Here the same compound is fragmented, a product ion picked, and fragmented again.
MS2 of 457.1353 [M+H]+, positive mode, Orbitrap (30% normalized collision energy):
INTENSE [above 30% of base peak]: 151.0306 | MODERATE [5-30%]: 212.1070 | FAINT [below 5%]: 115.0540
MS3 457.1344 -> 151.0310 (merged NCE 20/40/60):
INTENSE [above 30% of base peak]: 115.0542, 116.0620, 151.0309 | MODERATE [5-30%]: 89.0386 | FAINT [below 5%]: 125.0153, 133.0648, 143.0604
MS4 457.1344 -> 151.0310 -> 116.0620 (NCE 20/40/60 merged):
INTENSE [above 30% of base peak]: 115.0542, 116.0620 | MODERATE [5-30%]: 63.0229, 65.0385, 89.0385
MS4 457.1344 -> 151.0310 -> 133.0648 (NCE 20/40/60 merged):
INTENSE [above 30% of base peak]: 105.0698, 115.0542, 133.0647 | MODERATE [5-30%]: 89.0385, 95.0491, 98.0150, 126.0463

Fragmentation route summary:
C24H26ClN2O3S+ -(C15H18N2O3S)-> C9H8Cl+ -(Cl)-> C9H8+
Q: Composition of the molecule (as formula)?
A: C24H25ClN2O3S
Q: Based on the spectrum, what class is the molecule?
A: Benzene and substituted derivatives / Sulfanilides
Q: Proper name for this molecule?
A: kn-92
Q: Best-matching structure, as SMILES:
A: C(=Cc1ccc(Cl)cc1)CN(C)Cc1ccccc1NS(=O)(=O)c1ccc(OC)cc1
